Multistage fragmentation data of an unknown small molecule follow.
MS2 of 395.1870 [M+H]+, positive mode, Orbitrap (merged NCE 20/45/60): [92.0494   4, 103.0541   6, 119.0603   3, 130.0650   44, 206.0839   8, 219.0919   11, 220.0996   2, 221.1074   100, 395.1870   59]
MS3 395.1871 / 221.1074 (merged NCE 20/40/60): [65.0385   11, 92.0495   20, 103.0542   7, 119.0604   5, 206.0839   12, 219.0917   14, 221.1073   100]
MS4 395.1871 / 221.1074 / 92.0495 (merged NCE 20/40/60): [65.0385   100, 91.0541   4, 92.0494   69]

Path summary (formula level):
C25H23N4O+, minus C10H10N2O gives C15H13N2+
Top-ranked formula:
C25H22N4O
Proposed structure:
O=C(Cn1ccc2ccccc21)NC(Cc1ccccc1)c1nc2ccccc2[nH]1
